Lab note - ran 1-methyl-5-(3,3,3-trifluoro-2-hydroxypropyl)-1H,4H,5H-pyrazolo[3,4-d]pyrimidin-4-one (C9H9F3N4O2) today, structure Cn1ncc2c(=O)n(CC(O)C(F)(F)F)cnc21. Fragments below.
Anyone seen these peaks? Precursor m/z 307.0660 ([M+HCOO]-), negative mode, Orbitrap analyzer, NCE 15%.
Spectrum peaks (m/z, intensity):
| m/z | rel. int. | ion |
|---|---|---|
| 44.998 | 999 |  |
| 149.046 | 97 | C6H5N4O- |
| 191.057 | 448 | C8H7N4O2- |
| 261.060 | 221 | C9H8F3N4O2- |
